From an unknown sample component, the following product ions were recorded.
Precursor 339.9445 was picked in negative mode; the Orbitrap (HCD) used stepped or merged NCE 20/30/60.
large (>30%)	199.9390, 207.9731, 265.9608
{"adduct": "[M-H]-", "neutral_mass": "340.9518", "formula": "C12H8ClN3OS3", "groups": "amide; thioether; benzene ring; thiazole; aryl chloride", "smiles": "O=C(CSc1nc2cc(Cl)ccc2s1)Nc1nccs1"}
